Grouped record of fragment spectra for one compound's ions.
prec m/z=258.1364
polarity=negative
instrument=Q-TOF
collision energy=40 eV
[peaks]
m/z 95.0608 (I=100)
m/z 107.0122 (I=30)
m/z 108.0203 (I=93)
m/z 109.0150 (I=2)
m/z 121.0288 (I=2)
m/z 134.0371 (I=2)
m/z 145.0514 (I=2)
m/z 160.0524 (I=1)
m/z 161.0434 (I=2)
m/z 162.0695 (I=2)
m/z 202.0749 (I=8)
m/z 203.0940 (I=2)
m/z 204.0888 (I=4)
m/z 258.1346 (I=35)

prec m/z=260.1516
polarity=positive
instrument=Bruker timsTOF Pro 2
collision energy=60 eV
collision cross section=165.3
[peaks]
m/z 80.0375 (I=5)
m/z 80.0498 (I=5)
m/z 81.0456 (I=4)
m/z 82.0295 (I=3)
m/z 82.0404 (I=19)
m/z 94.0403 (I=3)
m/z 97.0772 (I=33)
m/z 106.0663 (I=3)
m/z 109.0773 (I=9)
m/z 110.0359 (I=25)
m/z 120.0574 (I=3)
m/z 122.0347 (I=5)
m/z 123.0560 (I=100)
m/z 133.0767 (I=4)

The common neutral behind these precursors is 259.1437 from 258.1364 as [M-H]-, 259.1443 from 260.1516 as [M+H]+.
- What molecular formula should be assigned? C13H17N5O
- What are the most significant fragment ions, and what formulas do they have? from the [M+H]+ precursor, 123.0560 C6H7N2O+; 110.0359 C4H4N3O+; 109.0773 C6H9N2+; 97.0772 C5H9N2+; 82.0404 C3H4N3+
- Elucidated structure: Cc1cc(C(=O)Nc2ccnn2CC2CC2)n(C)n1
